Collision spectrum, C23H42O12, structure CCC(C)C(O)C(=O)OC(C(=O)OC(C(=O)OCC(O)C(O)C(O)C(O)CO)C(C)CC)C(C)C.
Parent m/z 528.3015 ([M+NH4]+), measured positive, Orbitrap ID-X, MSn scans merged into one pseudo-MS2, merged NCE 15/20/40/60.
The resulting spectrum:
45.034 : 56 [C2H5O+]
55.054 : 20 [C4H7+]
69.033 : 48 [C4H5O+]
69.070 : 66 [C5H9+]
73.065 : 38 [C4H9O+]
83.049 : 27 [C5H7O+]
87.080 : 98 [C5H11O+]
129.055 : 54 [C6H9O3+]
147.065 : 50 [C6H11O4+]
159.138 : 55 [C9H19O2+]
165.076 : 41 [C6H13O5+]
173.154 : 19 [C10H21O2+]
215.128 : 100 [C11H19O4+]
229.144 : 28 [C12H21O4+]
261.133 : 26 [C12H21O6+]
329.196 : 48 [C17H29O6+]
361.186 : 49 [C17H29O8+]
379.196 : 36 [C17H31O9+]
475.253 : 99 [C23H39O10+]
493.264 : 20 [C23H41O11+]
